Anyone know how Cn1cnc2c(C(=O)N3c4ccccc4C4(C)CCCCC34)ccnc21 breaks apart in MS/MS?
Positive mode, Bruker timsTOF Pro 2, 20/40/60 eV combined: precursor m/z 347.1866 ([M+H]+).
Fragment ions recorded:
78.0347 | 2; 91.0299 | 6; 105.0454 | 7; 132.0562 | 97; 144.0810 | 3; 150.0666 | 6; 160.0513 | 85; 172.0763 | 4; 178.0618 | 5; 253.1090 | 2; 261.1140 | 3; 313.1457 | 3; 329.1768 | 7; 347.1875 | 100
CCS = 186.6
